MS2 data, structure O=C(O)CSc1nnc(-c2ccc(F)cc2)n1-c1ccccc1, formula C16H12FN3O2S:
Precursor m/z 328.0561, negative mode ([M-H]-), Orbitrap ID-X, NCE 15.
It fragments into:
'193.0104': 100
'284.0652': 36
'117.0451': 12
'270.0495': 8
'109.0110': 7
'328.0549': 5
'163.0327': 3
'254.0725': 3
